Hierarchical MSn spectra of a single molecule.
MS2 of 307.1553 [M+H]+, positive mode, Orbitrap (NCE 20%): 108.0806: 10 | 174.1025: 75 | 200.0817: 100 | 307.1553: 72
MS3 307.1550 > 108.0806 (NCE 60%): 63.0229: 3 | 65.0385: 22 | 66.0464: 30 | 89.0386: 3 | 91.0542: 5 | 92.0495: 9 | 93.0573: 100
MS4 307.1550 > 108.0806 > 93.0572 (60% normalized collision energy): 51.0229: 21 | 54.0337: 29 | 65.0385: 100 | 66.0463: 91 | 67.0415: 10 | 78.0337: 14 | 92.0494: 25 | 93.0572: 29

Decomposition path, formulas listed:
C18H19N4O+ -(C11H9N3O)-> C7H10N+ -(CH3)-> C6H7N+
Based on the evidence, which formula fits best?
C18H18N4O
What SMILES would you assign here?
Cc1ccc(NC(=O)Nc2cc(C)nn2-c2ccccc2)cc1
